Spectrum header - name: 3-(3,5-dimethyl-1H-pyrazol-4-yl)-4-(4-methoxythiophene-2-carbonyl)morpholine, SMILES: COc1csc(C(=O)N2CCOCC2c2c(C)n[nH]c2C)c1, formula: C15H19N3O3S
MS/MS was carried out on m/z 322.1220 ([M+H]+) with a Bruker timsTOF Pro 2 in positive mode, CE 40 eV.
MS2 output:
m_z = [97.9828, 115.0219, 139.0874, 141.0013, 184.0434, 209.0758];
ab = [8, 2, 5, 100, 10, 4];
ion = ["", "C5H7OS+", "C7H11N2O+", "C6H5O2S+", "C8H10NO2S+", ""]
CCS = 176.4
